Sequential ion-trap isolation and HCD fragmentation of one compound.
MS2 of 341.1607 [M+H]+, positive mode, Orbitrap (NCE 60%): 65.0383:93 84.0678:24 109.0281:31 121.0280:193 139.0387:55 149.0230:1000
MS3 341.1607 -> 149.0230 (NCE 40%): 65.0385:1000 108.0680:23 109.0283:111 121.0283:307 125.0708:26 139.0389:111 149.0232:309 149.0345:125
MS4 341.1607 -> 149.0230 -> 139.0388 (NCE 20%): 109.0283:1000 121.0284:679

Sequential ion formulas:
C18H21N4O3+ -(C10H16N4)-> C8H5O3+
Chemical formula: C18H20N4O3
Canonical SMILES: Cc1cnc(CN2CCN(C(=O)c3ccc4c(c3)OCO4)CC2)nc1
